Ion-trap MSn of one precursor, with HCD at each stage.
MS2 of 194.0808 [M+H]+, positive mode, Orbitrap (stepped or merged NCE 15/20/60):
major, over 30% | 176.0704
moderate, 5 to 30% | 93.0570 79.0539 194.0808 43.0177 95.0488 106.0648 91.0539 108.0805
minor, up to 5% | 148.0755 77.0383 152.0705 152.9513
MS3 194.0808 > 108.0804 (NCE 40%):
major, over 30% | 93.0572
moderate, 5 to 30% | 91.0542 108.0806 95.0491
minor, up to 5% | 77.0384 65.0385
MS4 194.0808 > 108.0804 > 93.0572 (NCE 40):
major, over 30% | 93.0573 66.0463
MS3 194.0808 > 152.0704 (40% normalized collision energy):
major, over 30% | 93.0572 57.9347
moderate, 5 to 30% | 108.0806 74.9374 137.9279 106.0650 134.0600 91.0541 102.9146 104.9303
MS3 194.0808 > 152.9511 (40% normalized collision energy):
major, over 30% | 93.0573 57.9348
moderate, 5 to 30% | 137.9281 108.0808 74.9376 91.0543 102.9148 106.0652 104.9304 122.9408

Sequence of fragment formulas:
C10H12NO3+ -(C3H2O3)-> C7H10N+ -(CH3)-> C6H7N+
C10H12NO3+ -(C2H2O)-> C8H10NO2+
- Identify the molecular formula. C10H11NO3
- Compound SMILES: CC(=O)Nc1cc(C(=O)O)ccc1C
- Assigned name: 3-acetamido-4-methylbenzoic acid
